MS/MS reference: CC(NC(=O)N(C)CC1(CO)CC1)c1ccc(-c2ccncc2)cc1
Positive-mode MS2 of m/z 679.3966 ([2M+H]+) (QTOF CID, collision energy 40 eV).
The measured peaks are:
# STRONG (>30%)
225.1007 [C14H13N2O+]	340.2030 [C20H26N3O2+]
# MEDIUM (5-30%)
116.1098	322.1938 [C20H24N3O+]
CCS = 269.1
